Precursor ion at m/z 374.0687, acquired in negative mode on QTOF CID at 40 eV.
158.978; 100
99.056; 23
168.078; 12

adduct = [M+HCOO]-
candidate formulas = C14H17Cl2N3O2 (+2.2 ppm), C10H10ClF2N9 (-3.3 ppm), C9H16F5NO4S (-4.6 ppm), C10H17F2N3O3S2 (+7.8 ppm); 80 CHNOPSFCl formulas within 10 ppm
formula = C14H17Cl2N3O2
smiles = CC(Cc1ccc(Cl)cc1Cl)NC(=O)N1CCNC(=O)C1
